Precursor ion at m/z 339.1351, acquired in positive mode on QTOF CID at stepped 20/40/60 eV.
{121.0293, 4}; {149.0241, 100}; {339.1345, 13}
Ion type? [M+H]+
Which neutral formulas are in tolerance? C19H18N2O4 (+3.4 ppm), C19H21ClF2O (+8.6 ppm), C10H17F3N8S (+8.7 ppm); 69 CHNOPSFCl formulas within 10 ppm
What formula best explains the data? C19H18N2O4
Which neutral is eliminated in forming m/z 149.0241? C11H14N2O
Proposed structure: CN(C(=O)c1cccc2c1OCO2)C1CCN(c2ccccc2)C1=O
